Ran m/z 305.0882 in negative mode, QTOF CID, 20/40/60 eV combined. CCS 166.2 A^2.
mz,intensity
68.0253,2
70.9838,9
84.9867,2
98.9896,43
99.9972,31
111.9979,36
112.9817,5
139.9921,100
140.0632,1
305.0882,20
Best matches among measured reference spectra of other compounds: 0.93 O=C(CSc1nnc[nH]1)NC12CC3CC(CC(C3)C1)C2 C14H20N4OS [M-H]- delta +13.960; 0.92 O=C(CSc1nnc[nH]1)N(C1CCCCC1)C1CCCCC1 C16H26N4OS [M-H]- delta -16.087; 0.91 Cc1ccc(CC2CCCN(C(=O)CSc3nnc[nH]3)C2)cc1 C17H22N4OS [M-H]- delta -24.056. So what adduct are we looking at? [M-H]-. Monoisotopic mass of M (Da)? 306.0951. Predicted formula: C14H15FN4OS. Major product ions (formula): 139.9921 C4H2N3OS-; 111.9979 C3H2N3S-; 99.9972 C2H2N3S-. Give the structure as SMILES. O=C(CSc1nnc[nH]1)N(Cc1ccccc1F)C1CC1. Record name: N-cyclopropyl-N-[(2-fluorophenyl)methyl]-2-(4H-1,2,4-triazol-3-ylsulfanyl)acetamide.
